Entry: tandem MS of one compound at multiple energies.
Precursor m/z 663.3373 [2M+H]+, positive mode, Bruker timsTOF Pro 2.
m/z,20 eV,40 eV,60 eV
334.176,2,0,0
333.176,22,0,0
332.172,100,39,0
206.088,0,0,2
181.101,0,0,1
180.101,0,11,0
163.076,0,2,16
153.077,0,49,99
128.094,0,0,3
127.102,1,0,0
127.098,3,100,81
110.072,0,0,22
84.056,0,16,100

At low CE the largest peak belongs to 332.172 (C16H22N5O3+); by high CE, 84.056 (C3H6N3+) is largest.
Predicted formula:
C16H21N5O3
Best-matching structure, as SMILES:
CC(NC(=O)NCCc1ccc2c(c1)OCCO2)c1nncn1C
